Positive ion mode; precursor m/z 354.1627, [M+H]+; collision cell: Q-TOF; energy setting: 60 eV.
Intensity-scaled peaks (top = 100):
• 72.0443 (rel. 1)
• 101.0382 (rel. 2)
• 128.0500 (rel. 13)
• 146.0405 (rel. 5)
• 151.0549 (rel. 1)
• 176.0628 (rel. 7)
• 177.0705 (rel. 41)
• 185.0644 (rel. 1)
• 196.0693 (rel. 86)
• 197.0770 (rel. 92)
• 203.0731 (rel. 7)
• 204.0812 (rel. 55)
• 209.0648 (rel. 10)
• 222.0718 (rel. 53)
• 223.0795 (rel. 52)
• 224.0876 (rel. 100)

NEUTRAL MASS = 353.1540
FORMULA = C20H20FN3O2
RDBE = 12
GROUPS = amide, benzene ring, indole, aryl fluoride
SMILES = NC(=O)CCNC(=O)CCc1c(-c2ccccc2)[nH]c2ccc(F)cc12
